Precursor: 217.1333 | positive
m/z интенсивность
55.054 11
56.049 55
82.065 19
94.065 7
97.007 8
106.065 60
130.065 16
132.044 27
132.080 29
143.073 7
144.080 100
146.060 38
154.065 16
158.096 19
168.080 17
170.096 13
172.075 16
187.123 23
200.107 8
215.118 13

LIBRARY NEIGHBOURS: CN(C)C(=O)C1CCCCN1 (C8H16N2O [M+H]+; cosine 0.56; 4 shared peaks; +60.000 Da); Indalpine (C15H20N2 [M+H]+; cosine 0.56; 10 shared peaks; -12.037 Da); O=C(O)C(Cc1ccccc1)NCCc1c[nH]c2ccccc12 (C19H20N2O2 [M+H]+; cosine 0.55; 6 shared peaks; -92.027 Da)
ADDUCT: [M+H]+
NEUTRAL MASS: 216.1263
FORMULA: C13H16N2O
SMILES: O=C1Nc2ccccc2CC12CCNCC2
INSTRUMENT: Orbitrap ID-X
COLLISION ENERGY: NCE 60
